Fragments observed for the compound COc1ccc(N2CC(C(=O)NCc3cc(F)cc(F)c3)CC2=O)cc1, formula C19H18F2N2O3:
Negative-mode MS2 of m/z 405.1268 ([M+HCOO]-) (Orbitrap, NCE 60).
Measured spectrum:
41.9980 : 69 <CNO->, 44.9977 : 183, 61.9879 : 79, 82.0292 : 99 <C4H4NO->, 92.0499 : 71 <C6H6N->, 97.0162 : 42 <C4H3NO2->,
113.0202 : 96, 127.0357 : 117, 138.0153 : 48, 140.0309 : 48 <C7H4F2N->, 168.0257 : 172, 181.0461 : 206,
196.0207 : 540, 196.0567 : 201, 206.0413 : 99, 224.0519 : 1000
